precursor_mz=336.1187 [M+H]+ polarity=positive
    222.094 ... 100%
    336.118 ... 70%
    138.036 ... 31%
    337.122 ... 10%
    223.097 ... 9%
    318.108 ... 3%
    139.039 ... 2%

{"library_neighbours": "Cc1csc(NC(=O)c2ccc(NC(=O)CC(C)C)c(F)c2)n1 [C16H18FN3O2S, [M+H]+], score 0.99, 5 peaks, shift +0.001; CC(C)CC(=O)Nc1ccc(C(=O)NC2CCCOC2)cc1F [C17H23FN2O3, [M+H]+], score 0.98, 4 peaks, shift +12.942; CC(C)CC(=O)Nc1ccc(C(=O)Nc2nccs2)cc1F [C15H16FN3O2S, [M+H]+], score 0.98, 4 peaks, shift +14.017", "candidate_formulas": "C16H18FN3O2S (+3.1 ppm), C11H16F3N7S (-7.7 ppm), C13H14FN7O3 (-8.3 ppm); 69 CHNOPSFCl formulas within 10 ppm", "formula": "C16H18FN3O2S", "smiles": "Cc1cnc(NC(=O)c2ccc(NC(=O)CC(C)C)c(F)c2)s1", "instrument": "Bruker timsTOF Pro 2", "collision_energy": "20 eV", "ccs": "187.7"}
